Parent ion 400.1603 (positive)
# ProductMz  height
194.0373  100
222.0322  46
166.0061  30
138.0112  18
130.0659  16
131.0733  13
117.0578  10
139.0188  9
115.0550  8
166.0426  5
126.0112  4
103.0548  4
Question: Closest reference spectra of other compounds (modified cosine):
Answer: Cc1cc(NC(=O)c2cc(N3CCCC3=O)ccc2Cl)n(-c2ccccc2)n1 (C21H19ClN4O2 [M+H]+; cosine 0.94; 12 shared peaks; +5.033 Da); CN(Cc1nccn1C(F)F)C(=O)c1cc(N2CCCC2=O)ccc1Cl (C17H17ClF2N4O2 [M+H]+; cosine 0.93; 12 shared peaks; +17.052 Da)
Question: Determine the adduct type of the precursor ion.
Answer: [M+H]+
Question: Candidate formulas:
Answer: C13H30N5O3PS2 (+0.6 ppm), C19H24ClF2N3O2 (+1.3 ppm), C9H22ClF4N9O2 (+2.3 ppm), C12H27ClN7O4P (-5.1 ppm), C11H26ClN9O3S (-9.4 ppm); 112 CHNOPSFCl formulas within 10 ppm
Question: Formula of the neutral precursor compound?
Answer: C19H24ClF2N3O2
Question: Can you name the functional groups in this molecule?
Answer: amide; lactam; tertiary amine; benzene ring; piperazine; aryl chloride
Question: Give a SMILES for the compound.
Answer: CCC1CN(C(=O)c2cc(N3CCCC3=O)ccc2Cl)CCN1CC(F)F
Question: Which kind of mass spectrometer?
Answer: Bruker timsTOF Pro 2
Question: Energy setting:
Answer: 60 eV
Question: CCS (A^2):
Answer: 189.1
